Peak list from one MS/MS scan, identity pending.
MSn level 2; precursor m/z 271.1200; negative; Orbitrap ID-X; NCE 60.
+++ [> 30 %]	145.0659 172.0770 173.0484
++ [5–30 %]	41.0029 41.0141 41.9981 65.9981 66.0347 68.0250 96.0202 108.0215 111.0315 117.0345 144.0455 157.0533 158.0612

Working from [M-H]-: M = 271.1200 + 1.0073 = 272.1273 Da.
Considering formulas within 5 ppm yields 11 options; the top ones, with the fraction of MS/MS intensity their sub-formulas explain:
C14H16N4O2 -0.2 ppm, 100%
C6H18ClFN8O -1.2 ppm, 83%
C9H17ClN8 +3.0 ppm, 78%
Preferred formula C14H16N4O2 -- -0.2 ppm, RDBE 9, strongest fragment support.
My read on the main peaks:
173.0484 C10H7NO2-, loss of C4H8N3
172.0770 C11H10NO-, loss of C3H5N3O
145.0659 C10H9O-, loss of C4H6N4O
117.0345 C8H5O-, loss of C6H10N4O
68.0250 C2H2N3-, loss of C12H13NO2
41.9981 CNO-, loss of C13H15N3O; cyanate
41.0029 C2HO-, loss of C12H14N4O
Substructures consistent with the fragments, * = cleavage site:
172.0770 *C(=O)N1CCC(c2ccc(*)cc2)C1
117.0345 *C(*)c1ccc(OC)cc1
68.0250 *c1cn[nH]n1
Compound: 4-[3-(4-methoxyphenyl)pyrrolidine-1-carbonyl]-1H-1,2,3-triazole. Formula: C14H16N4O2. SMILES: COc1ccc(C2CCN(C(=O)c3cn[nH]n3)C2)cc1.
